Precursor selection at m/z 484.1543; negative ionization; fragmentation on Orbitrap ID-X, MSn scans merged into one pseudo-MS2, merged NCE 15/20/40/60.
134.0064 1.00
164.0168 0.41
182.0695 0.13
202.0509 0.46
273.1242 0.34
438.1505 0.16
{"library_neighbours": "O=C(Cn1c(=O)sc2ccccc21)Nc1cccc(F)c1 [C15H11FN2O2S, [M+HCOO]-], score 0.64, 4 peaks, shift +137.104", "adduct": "[M+HCOO]-", "formula": "C23H25N3O4S", "smiles": "O=C(NC(Cc1ccccc1)C(=O)N1CCCC1)C(O)C(O)c1nc2ccccc2s1"}
